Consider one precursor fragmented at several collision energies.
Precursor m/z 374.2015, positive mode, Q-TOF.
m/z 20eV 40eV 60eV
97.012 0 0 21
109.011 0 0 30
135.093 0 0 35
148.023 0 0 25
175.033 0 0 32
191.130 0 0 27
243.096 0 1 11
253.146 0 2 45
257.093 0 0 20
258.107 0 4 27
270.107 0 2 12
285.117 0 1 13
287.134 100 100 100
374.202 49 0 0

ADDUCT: [M+H]+
FRAGMENTS: 287.134 C15H19N4S+; 285.117 C15H17N4S+; 270.107 C15H16N3S+; 258.107 C14H16N3S+; 191.130 C10H15N4+; 148.023 C8H6NS+; 109.011 C6H5S+; 97.012 C5H5S+
FORMULA: C19H27N5OS
SMILES: c1csc(C(CNc2cc(N3CCCCC3)ncn2)N2CCOCC2)c1
